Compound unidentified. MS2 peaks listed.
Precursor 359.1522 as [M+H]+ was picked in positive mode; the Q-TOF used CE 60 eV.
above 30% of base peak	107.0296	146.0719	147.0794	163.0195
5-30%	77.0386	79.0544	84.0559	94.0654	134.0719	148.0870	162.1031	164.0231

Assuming [M+H]+, subtracting the adduct gives 359.1522 - 1.0073 = 358.1449 Da for the neutral.
formula_candidates=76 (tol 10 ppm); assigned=C18H19FN4O3; error=+2.2 ppm; rdbe=11
Product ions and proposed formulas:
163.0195 C9H4FO2+, loss of C9H16N4O
162.1031 C9H12N3+, loss of C9H8FNO3
107.0296 C7H4F+, loss of C11H16N4O3
79.0544 C6H7+, loss of C12H13FN4O3
77.0386 C6H5+, loss of C12H15FN4O3; phenyl
Here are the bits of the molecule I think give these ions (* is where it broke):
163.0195 *C(=O)c1cc2cccc(F)c2o1
162.1031 *CC1CC(c2nncn2C)CC1*
All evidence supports C18H19FN4O3 with the connectivity Cn1cnnc1C1CC(O)C(CNC(=O)c2cc3cccc(F)c3o2)C1.
